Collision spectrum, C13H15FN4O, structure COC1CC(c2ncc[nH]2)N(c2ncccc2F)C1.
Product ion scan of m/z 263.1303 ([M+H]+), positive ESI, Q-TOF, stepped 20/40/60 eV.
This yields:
peak_list <- data.frame(m_z = c(76.0192, 78.0348, 96.0253, 109.0454, 116.0502, 119.0612, 135.0487, 136.0562, 137.0521, 143.0610, 163.0675, 169.0779, 195.0935, 231.1049, 263.1309),
  h = c(3, 3, 16, 2, 4, 38, 13, 19, 22, 4, 100, 19, 59, 4, 27))
